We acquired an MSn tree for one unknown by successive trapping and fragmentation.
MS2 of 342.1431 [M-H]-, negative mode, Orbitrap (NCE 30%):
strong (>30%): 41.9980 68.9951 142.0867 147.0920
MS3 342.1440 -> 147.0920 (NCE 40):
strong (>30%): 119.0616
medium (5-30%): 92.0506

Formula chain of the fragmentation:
C16H19F3N3O2- -(C7H8F3NO2)-> C9H11N2-
Formula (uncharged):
C16H20F3N3O2
In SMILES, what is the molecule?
O=C(Nc1ccc(C2CCC2)cn1)N1CCC(O)(C(F)(F)F)CC1
Proposed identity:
N-(5-cyclobutylpyridin-2-yl)-4-hydroxy-4-(trifluoromethyl)piperidine-1-carboxamide
